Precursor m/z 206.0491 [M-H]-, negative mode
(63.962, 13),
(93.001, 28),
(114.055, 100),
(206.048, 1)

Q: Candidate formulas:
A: C10H10ClN3 (+0.2 ppm), C7H13NO4S (-0.7 ppm), C5H7F2N5O2 (-2.0 ppm), C8H6FN5O (+3.6 ppm), C6H11FN3O2P (-4.4 ppm)
Q: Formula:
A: C7H13NO4S
Q: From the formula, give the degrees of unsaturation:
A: 2
Q: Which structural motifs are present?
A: carboxylic acid, sulfonamide, pyrrolidine
Q: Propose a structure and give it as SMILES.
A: CCS(=O)(=O)N1CCCC1C(=O)O
Q: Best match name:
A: N-(ethylsulfonyl)-DL-proline
Q: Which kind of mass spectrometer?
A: Orbitrap ID-X
Q: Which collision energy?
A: NCE 30%
